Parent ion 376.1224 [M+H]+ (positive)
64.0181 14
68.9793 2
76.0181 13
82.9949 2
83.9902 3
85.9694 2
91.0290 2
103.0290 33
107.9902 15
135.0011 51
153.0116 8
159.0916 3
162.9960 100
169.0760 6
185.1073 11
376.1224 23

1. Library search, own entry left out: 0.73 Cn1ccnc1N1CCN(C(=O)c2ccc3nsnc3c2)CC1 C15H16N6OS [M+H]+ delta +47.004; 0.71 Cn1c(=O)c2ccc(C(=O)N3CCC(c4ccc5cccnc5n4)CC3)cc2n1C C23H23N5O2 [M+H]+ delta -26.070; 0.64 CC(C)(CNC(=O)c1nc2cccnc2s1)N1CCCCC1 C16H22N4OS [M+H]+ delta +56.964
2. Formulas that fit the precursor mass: C20H17N5OS (-0.7 ppm), C14H16F3N5O4 (-0.8 ppm), C14H22ClF4N3S (-2.1 ppm), C15H21NO10 (-3.8 ppm), C9H20ClF2N9OS (-4.5 ppm); 51 CHNOPSFCl formulas within 5 ppm
3. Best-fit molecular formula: C20H17N5OS
4. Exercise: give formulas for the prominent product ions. 162.9960 C7H3N2OS+, 135.0011 C6H3N2S+, 64.0181 C4H2N+
5. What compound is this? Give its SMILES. O=C(c1ccc2nsnc2c1)N1CC(n2c(C3CC3)nc3ccccc32)C1
6. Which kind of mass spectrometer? Orbitrap ID-X, MSn scans merged into one pseudo-MS2
7. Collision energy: stepped or merged NCE 20/40/45/60
